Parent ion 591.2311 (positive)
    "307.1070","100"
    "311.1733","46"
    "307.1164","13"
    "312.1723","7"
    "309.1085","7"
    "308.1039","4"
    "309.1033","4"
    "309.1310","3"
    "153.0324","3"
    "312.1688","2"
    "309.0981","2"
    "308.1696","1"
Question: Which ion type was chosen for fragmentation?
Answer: [2M+Na]+
Question: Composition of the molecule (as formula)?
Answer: C13H20N2O3S
Question: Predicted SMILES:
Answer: CCCC(NC(=O)CS(=O)(=O)NC)c1ccccc1
Question: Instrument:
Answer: Bruker timsTOF Pro 2
Question: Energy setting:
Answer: 20/40/60 eV combined
